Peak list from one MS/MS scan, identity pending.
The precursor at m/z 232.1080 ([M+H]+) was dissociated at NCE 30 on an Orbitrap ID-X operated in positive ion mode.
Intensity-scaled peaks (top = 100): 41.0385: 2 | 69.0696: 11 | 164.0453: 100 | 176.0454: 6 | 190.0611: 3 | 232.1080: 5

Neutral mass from [M+H]+: 232.1080 - 1.0073 = 231.1007 Da.
Considering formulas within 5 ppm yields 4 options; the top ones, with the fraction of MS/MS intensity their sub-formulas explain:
C12H13N3O2 -0.2 ppm, 100%
C9H17ClF3N +2.4 ppm, 0%
C7H14ClN7 +3.5 ppm, 10%
C7H16F3N3S -4.2 ppm, 10%
The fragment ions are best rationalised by C12H13N3O2 (delta -0.2 ppm, RDBE 8).
Diagnostic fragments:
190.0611 C9H8N3O2+, loss of C3H6
176.0454 C8H6N3O2+, loss of C4H8
164.0453 C7H6N3O2+, loss of C5H8
69.0696 C5H9+, loss of C7H5N3O2
Solution: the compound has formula C12H13N3O2 and SMILES CC(C1CC1)n1ncc2cc(C(=O)O)cnc21.
Record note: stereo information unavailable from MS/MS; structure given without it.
